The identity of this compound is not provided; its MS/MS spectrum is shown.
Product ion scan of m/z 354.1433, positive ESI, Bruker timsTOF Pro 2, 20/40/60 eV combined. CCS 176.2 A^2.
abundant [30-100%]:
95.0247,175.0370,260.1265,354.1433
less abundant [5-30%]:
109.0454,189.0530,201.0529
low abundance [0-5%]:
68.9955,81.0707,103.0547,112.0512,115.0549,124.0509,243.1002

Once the [M+H]+ adduct is accounted for, M = 354.1433 - 1.0073 = 353.1360 Da.
Elemental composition C17H18F3N3O2 (+2.6 ppm, RDBE 9), picked from 66 formulas within 10 ppm.
So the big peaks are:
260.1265 C13H17F3NO+, loss of C4H2N2O
243.1002 C13H14F3O+, loss of C4H5N3O
201.0529 C10H8F3O+, loss of C7H11N3O
189.0530 C9H8F3O+, loss of C8H11N3O
175.0370 C8H6F3O+, loss of C9H13N3O
Candidate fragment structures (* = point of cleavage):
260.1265 *N1CCCC1(C)Cc1ccc(OC(F)(F)F)cc1
243.1002 *CCCC(*)(C)Cc1ccc(OC(F)(F)F)cc1
201.0529 *C(*)(C)Cc1ccc(OC(F)(F)F)cc1
175.0370 *Cc1ccc(OC(F)(F)F)cc1
The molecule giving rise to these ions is CC1(Cc2ccc(OC(F)(F)F)cc2)CCCN1C(=O)c1cn[nH]c1 (C17H18F3N3O2).
